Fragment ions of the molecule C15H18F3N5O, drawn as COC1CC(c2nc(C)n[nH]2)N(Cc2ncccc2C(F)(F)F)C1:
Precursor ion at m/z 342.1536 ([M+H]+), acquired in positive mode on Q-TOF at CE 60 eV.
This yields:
mz,intensity
80.051,47
133.027,13
134.072,30
140.031,16
148.038,83
160.039,84
185.045,12
186.058,16
187.067,100
198.053,32
200.069,11
227.080,64
Ion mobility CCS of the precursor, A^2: 171.7
